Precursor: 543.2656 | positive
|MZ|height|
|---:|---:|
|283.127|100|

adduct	[2M+Na]+
neutral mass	260.1386
formula	C12H16N6O
instrument	Bruker timsTOF Pro 2
collision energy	20 eV
ccs	285.0
